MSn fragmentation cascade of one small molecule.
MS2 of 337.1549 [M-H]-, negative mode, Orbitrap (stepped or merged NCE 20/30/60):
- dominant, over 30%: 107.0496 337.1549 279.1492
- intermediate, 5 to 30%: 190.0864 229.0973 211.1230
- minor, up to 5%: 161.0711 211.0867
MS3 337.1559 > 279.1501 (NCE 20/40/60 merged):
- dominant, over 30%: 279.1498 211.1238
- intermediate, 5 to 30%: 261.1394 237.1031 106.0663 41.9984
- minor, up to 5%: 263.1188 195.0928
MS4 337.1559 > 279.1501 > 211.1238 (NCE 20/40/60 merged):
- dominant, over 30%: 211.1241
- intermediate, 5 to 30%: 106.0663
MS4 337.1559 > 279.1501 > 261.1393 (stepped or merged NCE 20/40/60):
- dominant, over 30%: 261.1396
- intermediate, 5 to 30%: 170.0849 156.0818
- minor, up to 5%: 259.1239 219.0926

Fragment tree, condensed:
C20H21N2O3- -(C2H2O2)-> C18H19N2O- -(C4H4O)-> C14H15N2-
C20H21N2O3- -(C2H2O2)-> C18H19N2O- -(H2O)-> C18H17N2-
Which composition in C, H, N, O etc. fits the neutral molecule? C20H22N2O3. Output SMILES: Cc1ccc(NC(=O)COc2ccccc2C)cc1NC(=O)C1CC1. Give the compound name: N-(2-methyl-5-{[(2-methylphenoxy)acetyl]amino}phenyl)cyclopropanecarboxamide.
